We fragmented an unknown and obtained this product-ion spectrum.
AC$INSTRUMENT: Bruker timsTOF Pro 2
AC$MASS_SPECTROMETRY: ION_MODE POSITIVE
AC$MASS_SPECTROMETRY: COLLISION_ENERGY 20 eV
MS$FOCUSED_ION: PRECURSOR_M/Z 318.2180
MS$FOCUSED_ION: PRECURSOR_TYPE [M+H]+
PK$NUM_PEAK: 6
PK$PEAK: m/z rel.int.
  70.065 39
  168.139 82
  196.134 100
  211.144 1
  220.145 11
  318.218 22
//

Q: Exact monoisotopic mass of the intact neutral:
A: 317.2103
Q: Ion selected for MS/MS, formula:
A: C18H28N3O2+
Q: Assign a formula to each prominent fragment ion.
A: 220.145 C12H18N3O+, 196.134 C11H18NO2+, 168.139 C10H18NO+, 70.065 C4H8N+
Q: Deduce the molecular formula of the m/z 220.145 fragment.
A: C12H18N3O+
Q: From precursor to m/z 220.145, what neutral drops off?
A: C6H10O
Q: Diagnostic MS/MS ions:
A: 70.065 = pyrrolinium (proline/pyrrolidine immonium)
Q: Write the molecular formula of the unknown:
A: C18H27N3O2
Q: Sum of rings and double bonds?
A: 7
Q: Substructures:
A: amide, pyridine, pyrrolidine
Q: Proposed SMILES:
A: CN(Cc1cccnc1)C(=O)C1CCCN1C(=O)CC(C)(C)C
